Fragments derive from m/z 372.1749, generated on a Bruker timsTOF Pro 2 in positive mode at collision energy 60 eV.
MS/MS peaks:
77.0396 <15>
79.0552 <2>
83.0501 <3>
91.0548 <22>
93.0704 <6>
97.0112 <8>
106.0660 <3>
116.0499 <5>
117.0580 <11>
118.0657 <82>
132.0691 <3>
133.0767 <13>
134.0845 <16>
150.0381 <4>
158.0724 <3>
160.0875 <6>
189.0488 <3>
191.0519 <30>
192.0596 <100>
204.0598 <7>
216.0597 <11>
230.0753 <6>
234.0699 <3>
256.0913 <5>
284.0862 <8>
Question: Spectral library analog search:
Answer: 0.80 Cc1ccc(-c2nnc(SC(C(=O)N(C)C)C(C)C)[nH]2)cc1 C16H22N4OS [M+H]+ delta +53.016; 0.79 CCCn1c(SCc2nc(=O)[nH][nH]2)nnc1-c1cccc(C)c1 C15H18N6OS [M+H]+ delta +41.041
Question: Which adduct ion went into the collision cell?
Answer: [M+H]+
Question: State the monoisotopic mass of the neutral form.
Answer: 371.1667
Question: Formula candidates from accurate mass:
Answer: C15H28F2NO5P (+0.8 ppm), C20H25N3O2S (+2.4 ppm), C14H30FN3O3S2 (-9.8 ppm); 68 CHNOPSFCl formulas within 10 ppm
Question: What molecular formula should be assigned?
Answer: C20H25N3O2S
Question: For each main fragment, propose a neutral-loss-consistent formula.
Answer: 192.0596 C9H10N3S+, 91.0548 C7H7+, 77.0396 C6H5+
Question: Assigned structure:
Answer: CCCn1c(SCC2CC3(CCC3)C(=O)O2)nnc1-c1cccc(C)c1
Question: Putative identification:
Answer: 7-({[5-(3-methylphenyl)-4-propyl-4H-1,2,4-triazol-3-yl]sulfanyl}methyl)-6-oxaspiro[3.4]octan-5-one
